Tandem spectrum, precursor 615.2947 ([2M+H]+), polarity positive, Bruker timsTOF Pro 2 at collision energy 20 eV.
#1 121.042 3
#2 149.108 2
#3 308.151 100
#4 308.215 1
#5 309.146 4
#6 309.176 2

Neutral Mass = 307.1433
Formula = C17H17N5O
Fragments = 308.151 C17H18N5O+
Groups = amide; benzene ring; pyridine; imidazole
Smiles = O=C(Nc1ccc2nc[nH]c2c1)c1ccc(NCC2CC2)nc1
